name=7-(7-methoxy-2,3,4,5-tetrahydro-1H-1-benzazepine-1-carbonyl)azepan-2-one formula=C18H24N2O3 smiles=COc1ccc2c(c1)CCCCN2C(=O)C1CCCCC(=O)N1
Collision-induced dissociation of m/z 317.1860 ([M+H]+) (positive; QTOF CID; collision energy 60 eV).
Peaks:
major, > 30 %: 136.0762
moderate, 5–30 %: 67.0551 69.0704 70.0657 77.0395 84.0813 93.0576 95.0493 106.0654 112.0766 121.0534 146.0972 147.1046 162.0918 174.0913 178.1234
